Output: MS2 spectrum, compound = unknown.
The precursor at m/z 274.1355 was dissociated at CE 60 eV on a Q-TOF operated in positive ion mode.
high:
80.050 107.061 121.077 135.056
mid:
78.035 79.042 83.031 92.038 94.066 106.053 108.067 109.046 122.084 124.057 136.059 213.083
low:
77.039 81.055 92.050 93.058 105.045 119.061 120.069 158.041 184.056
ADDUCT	[M+H]+
NEUTRAL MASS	273.1277
PRECURSOR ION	C15H17FN3O+
FRAGMENTS	213.083 C13H10FN2+; 135.056 C7H7N2O+; 124.057 C7H7FN+; 109.046 C7H6F+; 106.053 C6H6N2+
DIAGNOSTIC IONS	109.046 = fluorobenzyl
FORMULA	C15H16FN3O
RDBE	9
GROUPS	amide, aniline nitrogen, benzene ring, pyridine, aryl fluoride
SMILES	Cc1ccc(F)cc1NC(=O)c1ccc(N(C)C)nc1
